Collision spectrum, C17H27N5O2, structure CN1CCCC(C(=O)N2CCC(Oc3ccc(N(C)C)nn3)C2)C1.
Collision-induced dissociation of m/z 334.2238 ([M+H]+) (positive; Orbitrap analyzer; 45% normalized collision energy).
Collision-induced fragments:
58.0648 (12), 70.0647 (9), 98.0961 (100), 126.0910 (64), 140.0815 (20), 192.1131 (9), 195.1492 (22), 334.2242 (4)
